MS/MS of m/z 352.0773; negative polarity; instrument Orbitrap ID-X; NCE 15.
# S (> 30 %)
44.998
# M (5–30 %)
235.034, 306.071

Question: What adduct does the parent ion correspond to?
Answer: [M+HCOO]-
Question: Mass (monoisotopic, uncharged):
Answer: 307.0791
Question: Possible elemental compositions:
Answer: C14H14FN3O2S (+0.1 ppm), C9H17F4N3S2 (-2.9 ppm), C7H17ClF2N5O2P (+4.7 ppm); 25 CHNOPSFCl formulas within 5 ppm
Question: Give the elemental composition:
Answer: C14H14FN3O2S
Question: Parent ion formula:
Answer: C15H15FN3O4S-
Question: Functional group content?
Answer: amide; benzene ring; thiazole; aryl fluoride
Question: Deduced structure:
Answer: CCNC(=O)c1nc(C(=O)NCc2ccccc2F)cs1
